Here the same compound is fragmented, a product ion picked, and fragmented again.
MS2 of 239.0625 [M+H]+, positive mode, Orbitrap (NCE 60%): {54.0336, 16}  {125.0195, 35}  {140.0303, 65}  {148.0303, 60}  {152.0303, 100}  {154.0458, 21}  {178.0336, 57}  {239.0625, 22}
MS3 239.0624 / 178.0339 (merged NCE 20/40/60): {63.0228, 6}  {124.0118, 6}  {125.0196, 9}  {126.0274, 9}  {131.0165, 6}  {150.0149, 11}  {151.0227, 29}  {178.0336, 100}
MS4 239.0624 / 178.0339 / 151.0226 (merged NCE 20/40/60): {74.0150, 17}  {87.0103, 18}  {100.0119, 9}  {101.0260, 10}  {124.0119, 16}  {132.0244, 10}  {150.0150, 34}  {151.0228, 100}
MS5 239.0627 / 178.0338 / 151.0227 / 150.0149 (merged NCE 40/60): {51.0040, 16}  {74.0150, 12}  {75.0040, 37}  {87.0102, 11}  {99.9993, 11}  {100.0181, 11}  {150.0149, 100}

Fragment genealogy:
C11H9F2N2O2+, minus C2H5O2 gives C9H4F2N2+, minus CHN gives C8H3F2N+, minus H gives C8H2F2N+
{"formula": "C11H8F2N2O2", "smiles": "Cc1cc(C(=O)O)nn1-c1c(F)cccc1F"}
